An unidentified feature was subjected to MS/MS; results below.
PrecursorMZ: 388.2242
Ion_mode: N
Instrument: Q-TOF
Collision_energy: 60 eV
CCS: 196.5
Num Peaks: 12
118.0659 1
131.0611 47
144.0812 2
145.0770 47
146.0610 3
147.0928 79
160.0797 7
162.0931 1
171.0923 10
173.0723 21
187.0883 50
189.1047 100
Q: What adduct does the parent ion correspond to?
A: [M+HCOO]-
Q: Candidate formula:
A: C20H29N3O2
Q: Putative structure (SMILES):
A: CC(=O)Nc1cccc2c1CCN(C(=O)NC1CCCCCCC1)C2
